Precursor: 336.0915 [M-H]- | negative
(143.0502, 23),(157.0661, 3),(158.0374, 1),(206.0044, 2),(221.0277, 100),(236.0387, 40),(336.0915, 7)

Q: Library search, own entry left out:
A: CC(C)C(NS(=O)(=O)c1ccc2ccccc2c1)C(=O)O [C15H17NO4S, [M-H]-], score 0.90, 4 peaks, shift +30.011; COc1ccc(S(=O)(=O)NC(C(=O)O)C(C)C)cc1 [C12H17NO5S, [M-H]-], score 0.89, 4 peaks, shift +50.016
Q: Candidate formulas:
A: C16H19NO5S (+1.1 ppm), C7H19ClF2N7O2P (-2.0 ppm), C13H20FNO6S (-2.3 ppm), C18H16N3O2P (+2.3 ppm), C13H17F2NO7 (+4.4 ppm); 36 CHNOPSFCl formulas within 5 ppm
Q: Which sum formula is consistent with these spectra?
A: C16H19NO5S
Q: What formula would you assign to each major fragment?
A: 236.0387 C11H10NO3S-, 221.0277 C11H9O3S-, 143.0502 C10H7O-
Q: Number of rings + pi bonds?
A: 8
Q: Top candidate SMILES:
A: COc1ccc(S(=O)(=O)NC(C(=O)O)C(C)C)c2ccccc12
Q: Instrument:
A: Orbitrap ID-X
Q: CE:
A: 30% (normalized)
